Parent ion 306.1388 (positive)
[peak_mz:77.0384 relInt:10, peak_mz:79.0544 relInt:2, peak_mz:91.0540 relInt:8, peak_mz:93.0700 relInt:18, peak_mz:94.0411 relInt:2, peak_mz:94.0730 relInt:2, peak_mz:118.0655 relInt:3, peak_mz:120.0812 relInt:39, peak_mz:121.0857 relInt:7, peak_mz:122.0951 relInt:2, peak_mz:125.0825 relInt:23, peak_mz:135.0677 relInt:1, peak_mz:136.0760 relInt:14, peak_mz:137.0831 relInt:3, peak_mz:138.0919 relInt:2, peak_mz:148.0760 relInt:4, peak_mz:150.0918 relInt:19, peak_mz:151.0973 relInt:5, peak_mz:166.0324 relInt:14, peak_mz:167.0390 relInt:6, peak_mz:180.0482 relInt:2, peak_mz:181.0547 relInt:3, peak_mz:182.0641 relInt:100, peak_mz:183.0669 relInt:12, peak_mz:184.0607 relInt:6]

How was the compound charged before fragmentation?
[M+H]+
Which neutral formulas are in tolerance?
C10H22ClF2N3O3 (-0.8 ppm), C14H19N5OS (+1.6 ppm), C9H14F3N9 (-3.0 ppm), C19H16FN3 (-4.3 ppm), C10H19N5O6 (-6.6 ppm); 27 CHNOPSFCl formulas within 10 ppm
Give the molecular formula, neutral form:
C14H19N5OS
Identify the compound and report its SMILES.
C=CCn1c(N)nnc1SCc1ncc(C)c(OC)c1C
MS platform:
Bruker timsTOF Pro 2
Collision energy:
40 eV
CCS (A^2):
170.1
